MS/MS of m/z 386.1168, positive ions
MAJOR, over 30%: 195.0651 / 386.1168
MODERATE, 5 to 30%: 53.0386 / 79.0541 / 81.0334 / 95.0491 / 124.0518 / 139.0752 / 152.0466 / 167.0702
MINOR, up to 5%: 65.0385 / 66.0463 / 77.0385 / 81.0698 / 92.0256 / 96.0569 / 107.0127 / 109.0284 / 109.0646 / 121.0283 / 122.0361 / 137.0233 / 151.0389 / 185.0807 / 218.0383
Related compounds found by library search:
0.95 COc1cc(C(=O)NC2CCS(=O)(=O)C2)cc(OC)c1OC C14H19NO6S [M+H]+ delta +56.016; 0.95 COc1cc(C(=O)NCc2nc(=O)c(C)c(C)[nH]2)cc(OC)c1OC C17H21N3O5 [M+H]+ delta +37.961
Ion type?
[M+H]+
Anyone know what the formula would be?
C19H19N3O4S
Assign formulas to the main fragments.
195.0651 C10H11O4+; 167.0702 C9H11O3+; 152.0466 C8H8O3+; 139.0752 C8H11O2+; 124.0518 C7H8O2+; 122.0361 C7H6O2+; 109.0646 C7H9O+; 79.0541 C6H7+
The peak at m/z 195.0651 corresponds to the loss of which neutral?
C9H9N3S
Any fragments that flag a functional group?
77.0385 = phenyl
Substructure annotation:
amide, methoxy, benzene ring
Compound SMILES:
COc1cc(C(=O)Nc2nnc(Cc3ccccc3)s2)cc(OC)c1OC
Instrument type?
Orbitrap ID-X, MSn scans merged into one pseudo-MS2
Which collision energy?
NCE 20/30/40/60 merged
